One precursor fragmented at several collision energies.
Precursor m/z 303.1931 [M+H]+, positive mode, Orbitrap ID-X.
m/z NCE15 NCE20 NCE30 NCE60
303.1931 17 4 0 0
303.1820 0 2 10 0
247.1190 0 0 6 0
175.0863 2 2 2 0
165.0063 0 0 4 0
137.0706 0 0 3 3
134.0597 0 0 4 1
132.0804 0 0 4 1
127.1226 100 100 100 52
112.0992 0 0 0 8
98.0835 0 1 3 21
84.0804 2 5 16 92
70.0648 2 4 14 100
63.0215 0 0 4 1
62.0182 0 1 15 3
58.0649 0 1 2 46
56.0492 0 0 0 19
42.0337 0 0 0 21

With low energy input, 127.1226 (C7H15N2+) is the prominent product ion; with high energy input, 70.0648 (C4H8N+) is.
Q: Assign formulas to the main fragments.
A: 127.1226 C7H15N2+; 98.0835 C5H10N2+; 84.0804 C5H10N+; 70.0648 C4H8N+; 58.0649 C3H8N+; 56.0492 C3H6N+; 42.0337 C2H4N+
Q: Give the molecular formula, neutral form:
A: C15H22N6O
Q: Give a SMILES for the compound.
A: COc1cccc(-c2cn(CCN3CCN(C)CC3)nn2)n1
